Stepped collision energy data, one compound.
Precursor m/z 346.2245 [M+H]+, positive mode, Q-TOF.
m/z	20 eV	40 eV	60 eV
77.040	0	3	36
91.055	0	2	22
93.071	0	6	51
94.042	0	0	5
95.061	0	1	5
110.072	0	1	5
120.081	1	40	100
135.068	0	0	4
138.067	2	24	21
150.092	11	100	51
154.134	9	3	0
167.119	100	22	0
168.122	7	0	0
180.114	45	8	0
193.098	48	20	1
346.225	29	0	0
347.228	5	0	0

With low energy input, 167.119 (C9H15N2O+) is the prominent product ion; with high energy input, 120.081 (C8H10N+) is.
Q: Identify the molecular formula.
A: C18H27N5O2
Q: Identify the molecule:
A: 3-[3,5-dimethyl-1-(propan-2-yl)-1H-pyrazol-4-yl]-1-[(4-methoxy-3,5-dimethylpyridin-2-yl)methyl]urea
Q: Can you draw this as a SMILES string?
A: COc1c(C)cnc(CNC(=O)Nc2c(C)nn(C(C)C)c2C)c1C
